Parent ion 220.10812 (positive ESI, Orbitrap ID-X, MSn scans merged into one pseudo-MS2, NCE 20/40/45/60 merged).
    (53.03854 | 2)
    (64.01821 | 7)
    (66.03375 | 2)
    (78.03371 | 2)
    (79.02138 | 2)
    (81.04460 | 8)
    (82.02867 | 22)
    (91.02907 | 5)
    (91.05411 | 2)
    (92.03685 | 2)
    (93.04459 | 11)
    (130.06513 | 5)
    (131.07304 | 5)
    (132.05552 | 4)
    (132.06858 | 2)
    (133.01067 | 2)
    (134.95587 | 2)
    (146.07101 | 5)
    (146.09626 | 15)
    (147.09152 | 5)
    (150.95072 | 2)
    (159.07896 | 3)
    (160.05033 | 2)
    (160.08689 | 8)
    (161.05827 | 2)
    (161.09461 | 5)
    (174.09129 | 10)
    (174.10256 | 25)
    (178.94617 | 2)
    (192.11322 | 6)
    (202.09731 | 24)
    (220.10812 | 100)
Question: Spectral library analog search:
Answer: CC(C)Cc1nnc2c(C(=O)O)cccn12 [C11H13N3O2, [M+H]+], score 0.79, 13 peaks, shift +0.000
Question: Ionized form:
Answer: [M+H]+
Question: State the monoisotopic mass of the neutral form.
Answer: 219.1008
Question: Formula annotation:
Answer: C11H13N3O2
Question: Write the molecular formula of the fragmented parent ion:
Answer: C11H14N3O2+
Question: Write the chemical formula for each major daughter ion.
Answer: 202.09731 C11H12N3O+; 174.10256 C10H12N3+; 93.04459 C5H5N2+
Question: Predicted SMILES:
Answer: Cc1ccc(C)n1-c1c(C(=O)O)cnn1C
Question: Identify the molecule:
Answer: 5-(2,5-dimethyl-1H-pyrrol-1-yl)-1-methyl-1H-pyrazole-4-carboxylic acid
